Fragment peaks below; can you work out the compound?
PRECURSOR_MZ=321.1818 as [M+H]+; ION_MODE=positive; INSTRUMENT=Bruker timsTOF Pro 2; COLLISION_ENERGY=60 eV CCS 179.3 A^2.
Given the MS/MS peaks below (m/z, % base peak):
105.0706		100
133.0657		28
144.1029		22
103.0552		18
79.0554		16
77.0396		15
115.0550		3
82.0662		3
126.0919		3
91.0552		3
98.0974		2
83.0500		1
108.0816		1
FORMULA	C17H24N2O4
SMILES	CC(C(=O)NC1CCOc2ccccc21)N1CC(O)CC1CO
